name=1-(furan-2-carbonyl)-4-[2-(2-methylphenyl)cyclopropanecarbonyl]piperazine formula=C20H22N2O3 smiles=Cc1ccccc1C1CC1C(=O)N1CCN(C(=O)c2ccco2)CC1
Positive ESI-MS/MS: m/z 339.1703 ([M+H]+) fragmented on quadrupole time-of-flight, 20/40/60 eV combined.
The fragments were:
91.0548:20[C7H7+] 95.0133:26[C5H3O2+] 115.0549:41[C9H7+] 116.0623:22[C9H8+] 129.0704:5[C10H9+] 131.0864:43[C10H11+] 138.0557:16[C7H8NO2+] 141.0704:59[C11H9+] 144.0576:71[C10H8O+] 159.0813:100[C11H11O+] 164.0716:3[C9H10NO2+] 169.0767:4 181.0979:69[C9H13N2O2+] 339.1712:9[C20H23N2O3+]
